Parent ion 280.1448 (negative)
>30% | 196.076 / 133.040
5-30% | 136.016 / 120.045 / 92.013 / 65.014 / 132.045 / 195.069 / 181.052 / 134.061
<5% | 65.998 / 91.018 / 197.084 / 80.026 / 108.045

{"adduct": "[M-H]-", "candidate_formulas": "C7H17F2N9O (-1.2 ppm), C17H19N3O (-2.6 ppm), C9H21ClFN7 (-3.6 ppm); 6 CHNOPSFCl formulas within 5 ppm", "formula": "C17H19N3O", "fragments": "196.076 C13H10NO-; 195.069 C13H9NO-; 181.052 C12H7NO-; 132.045 C8H6NO-; 120.045 C7H6NO-", "class": "Organic nitrogen compounds > Organonitrogen compounds > Amines", "groups": "phenol; aniline nitrogen; benzene ring", "name": "phentolamine", "smiles": "Cc1ccc(N(CC2=NCCN2)c2cccc(O)c2)cc1", "instrument": "Orbitrap ID-X", "collision_energy": "NCE 60"}
